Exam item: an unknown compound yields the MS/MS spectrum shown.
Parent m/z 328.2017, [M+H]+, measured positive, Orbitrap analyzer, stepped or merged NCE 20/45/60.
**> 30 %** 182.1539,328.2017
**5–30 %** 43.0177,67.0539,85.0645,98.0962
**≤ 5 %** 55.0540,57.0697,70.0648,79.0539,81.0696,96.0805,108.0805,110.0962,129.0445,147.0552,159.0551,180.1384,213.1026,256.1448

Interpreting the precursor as [M+H]+ gives M = 328.2017 - 1.0073, i.e. 327.1944 Da.
Q: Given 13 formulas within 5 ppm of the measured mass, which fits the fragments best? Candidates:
C19H25N3O2 -0.8 ppm, 100%
C14H25F4N3O +3.2 ppm, 92%
C12H22FN9O +3.9 ppm, 96%
C16H26FN3O3 -4.3 ppm, 95%
Since C19H25N3O2 explains more fragment intensity than any rival, it was chosen (-0.8 ppm, RDBE 9).
Subformula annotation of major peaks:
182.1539 C11H20NO+, loss of C8H6N2O
180.1384 C11H18NO+, loss of C8H8N2O
110.0962 C7H12N+, loss of C12H14N2O2
98.0962 C6H12N+, loss of C13H14N2O2
85.0645 C5H9O+, loss of C14H17N3O
81.0696 C6H9+, loss of C13H17N3O2
67.0539 C5H7+, loss of C14H19N3O2
43.0177 C2H3O+, loss of C17H23N3O
Rough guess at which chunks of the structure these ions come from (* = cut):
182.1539 *CC1CCN(CC2CCCO2)CC1
180.1384 *CC1CCN(CC2CCCO2)CC1
110.0962 *CC1CCN(C*)CC1
85.0645 *CC1CCCO1
With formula C19H25N3O2, the structure that explains the spectrum is c1cccc2c(=O)n(CC3CCN(CC4CCCO4)CC3)cnc12.
